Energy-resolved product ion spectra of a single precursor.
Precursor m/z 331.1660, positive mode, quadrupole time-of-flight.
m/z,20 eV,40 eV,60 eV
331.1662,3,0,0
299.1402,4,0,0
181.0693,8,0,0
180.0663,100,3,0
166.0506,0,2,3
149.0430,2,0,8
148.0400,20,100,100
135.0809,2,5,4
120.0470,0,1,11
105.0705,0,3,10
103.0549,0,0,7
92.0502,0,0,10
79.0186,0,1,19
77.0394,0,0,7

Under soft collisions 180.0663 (C9H10NO3+) leads; under hard collisions 148.0400 (C8H6NO2+) leads.
1. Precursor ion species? [M+H]+
2. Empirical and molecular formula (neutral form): C18H22N2O4
3. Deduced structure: COC(=O)c1[nH]c(C)c(C(=O)NCCc2ccccc2OC)c1C
